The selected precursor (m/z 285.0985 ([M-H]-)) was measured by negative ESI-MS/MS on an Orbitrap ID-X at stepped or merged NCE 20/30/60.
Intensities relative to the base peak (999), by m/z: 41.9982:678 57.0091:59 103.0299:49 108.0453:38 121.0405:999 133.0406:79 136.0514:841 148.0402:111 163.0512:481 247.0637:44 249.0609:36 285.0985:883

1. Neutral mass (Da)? 286.1066
2. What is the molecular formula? C14H14N4O3
3. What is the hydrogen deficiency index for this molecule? 10
4. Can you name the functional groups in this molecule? amide; phenol; alcohol; pyridine
5. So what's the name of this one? Pyridoxal isonicotinoyl hydrazone
6. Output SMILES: Cc1ncc(CO)c(C=NNC(=O)c2ccncc2)c1O
